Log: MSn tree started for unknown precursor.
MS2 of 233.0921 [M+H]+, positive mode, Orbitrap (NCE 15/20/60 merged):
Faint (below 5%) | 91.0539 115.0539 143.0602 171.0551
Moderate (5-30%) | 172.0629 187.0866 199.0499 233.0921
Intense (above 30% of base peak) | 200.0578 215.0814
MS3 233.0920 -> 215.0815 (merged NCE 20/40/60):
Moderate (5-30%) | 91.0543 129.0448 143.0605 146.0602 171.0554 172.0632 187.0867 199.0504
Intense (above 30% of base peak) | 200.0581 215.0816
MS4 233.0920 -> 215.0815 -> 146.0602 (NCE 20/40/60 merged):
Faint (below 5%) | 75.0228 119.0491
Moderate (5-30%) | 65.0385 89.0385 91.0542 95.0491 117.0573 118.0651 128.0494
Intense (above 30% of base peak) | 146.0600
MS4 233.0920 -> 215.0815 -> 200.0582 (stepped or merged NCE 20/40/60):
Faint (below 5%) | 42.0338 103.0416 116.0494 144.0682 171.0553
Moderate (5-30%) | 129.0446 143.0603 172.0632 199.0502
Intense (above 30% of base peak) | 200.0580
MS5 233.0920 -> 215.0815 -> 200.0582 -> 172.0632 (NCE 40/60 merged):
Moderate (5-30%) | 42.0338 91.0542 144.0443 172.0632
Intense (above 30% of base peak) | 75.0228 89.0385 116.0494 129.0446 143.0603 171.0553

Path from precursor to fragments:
C12H13N2O3+ -(H2O)-> C12H11N2O2+ -(CH3)-> C11H8N2O2+ -(CO)-> C10H8N2O+
Which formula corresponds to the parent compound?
C12H12N2O3
Give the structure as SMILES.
c1c(C(=O)O)c(-c2ccccc2OC)nn1C
